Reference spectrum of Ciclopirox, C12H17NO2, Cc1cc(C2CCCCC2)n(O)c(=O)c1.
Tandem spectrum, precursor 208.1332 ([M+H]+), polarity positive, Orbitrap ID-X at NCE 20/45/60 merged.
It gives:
large [above 30% of base peak] at m/z 208.134 [C12H18NO2+].
medium [5-30%] at m/z 53.038 [C4H5+]	55.054 [C4H7+]	79.054	80.049 [C5H6N+]	81.070 [C6H9+]	94.065 [C6H8N+]	123.068 [C7H9NO+]	136.076 [C8H10NO+]	162.091 [C10H12NO+].
small [below 5%] at m/z 82.065 [C5H8N+]	91.054	120.081 [C8H10N+]	122.060 [C7H8NO+]	137.083 [C8H11NO+]	162.128 [C11H16N+].
